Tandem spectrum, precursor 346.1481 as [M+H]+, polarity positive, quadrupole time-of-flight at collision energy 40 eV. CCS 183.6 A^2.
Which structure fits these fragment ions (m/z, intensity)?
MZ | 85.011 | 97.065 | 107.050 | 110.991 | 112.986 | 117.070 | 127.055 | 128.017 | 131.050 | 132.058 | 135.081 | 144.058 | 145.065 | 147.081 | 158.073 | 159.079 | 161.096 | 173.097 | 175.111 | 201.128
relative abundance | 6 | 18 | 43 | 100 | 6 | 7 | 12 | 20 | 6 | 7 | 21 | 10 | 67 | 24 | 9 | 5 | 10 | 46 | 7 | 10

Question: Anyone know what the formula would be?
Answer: C19H23NO3S
Question: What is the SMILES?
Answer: c1(C2(CNC(=O)c3cccs3)CCOCC2)ccc(OCC)cc1
Question: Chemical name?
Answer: N-{[4-(4-ethoxyphenyl)oxan-4-yl]methyl}thiophene-2-carboxamide
